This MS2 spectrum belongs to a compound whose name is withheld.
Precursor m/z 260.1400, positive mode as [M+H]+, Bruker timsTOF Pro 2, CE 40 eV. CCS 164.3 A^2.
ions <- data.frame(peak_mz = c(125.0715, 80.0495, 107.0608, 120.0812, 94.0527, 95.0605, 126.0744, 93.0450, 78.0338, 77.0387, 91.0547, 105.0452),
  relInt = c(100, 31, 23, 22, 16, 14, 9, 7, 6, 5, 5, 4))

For [M+H]+ the neutral molecule weighs 260.1400 - 1.0073 = 259.1327.
Tolerance 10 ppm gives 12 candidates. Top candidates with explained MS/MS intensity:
C11H18FN3O3 -1.9 ppm, 94%
C14H17N3O2 +2.5 ppm, 96%
C7H14FN9O +8.4 ppm, 96%
Fragment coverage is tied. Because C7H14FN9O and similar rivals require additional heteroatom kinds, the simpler C14H17N3O2 is chosen (+2.5 ppm; RDBE 8).
Explaining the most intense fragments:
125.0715 C6H9N2O+, loss of C8H9NO
120.0812 C8H10N+, loss of C6H8N2O2
107.0608 C6H7N2+, loss of C8H11NO2
95.0605 C5H7N2+, loss of C9H11NO2
94.0527 C5H6N2+, loss of C9H12NO2
93.0450 C5H5N2+, loss of C9H13NO2
80.0495 C5H6N+, loss of C9H12N2O2
Cleaved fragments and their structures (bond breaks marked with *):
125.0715 *Cn1cc(CCO)cn1
107.0608 *CCc1cnn(C*)c1
Hit: 2-[4-(2-hydroxyethyl)-1H-pyrazol-1-yl]-N-(3-methylphenyl)acetamide, C14H17N3O2, Cc1cccc(NC(=O)Cn2cc(CCO)cn2)c1
Remember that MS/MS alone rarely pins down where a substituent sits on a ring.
